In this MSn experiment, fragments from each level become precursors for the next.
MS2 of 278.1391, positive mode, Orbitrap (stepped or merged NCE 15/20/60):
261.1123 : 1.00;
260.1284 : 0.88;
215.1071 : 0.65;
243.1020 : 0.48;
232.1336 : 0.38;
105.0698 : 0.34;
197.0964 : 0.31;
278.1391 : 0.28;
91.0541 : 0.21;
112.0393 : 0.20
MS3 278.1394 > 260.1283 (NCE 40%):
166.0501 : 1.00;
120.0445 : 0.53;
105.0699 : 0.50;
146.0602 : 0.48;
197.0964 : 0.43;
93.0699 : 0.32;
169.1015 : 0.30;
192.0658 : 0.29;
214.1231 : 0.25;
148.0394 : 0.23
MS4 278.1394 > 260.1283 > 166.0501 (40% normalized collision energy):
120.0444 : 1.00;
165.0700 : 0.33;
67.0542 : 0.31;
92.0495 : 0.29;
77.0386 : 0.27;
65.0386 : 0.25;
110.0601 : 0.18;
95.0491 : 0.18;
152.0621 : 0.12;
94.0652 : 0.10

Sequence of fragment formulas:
C15H20NO4+ -(H2O)-> C15H18NO3+ -(C7H10)-> C8H8NO3+
- Which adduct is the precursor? [M+H]+
- Formula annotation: C15H19NO4
- Which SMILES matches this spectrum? C1CC2CC3C1(C)OC(=O)C23CC(=O)C=C(C)C(N)=O
- What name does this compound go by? Pinthunamide
